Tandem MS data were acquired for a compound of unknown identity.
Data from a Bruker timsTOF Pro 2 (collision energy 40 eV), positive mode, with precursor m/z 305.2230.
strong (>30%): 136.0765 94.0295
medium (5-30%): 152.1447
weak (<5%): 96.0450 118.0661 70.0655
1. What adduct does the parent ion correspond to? [M+H]+
2. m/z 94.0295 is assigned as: C5H4NO+
3. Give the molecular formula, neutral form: C18H28N2O2
4. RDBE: 6
5. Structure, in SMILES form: CC(C)n1cccc1C(=O)N1CCCC1C1CCCCC1O
